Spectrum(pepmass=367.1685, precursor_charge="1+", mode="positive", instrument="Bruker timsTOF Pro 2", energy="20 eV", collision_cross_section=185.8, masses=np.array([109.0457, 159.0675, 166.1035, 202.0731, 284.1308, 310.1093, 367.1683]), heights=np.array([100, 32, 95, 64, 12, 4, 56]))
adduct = [M+H]+
neutral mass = 366.1604
precursor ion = C19H20FN6O+
fragments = 310.1093 C16H13FN5O+; 202.0731 C9H8N5O+; 166.1035 C10H13FN+; 109.0457 C7H6F+
diagnostic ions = 109.0457 = fluorobenzyl
formula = C19H19FN6O
rdbe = 13
groups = urea, benzene ring, pyridine, aryl fluoride
smiles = O=C(NCc1cccnc1-n1cncn1)N(Cc1ccc(F)cc1)C1CC1
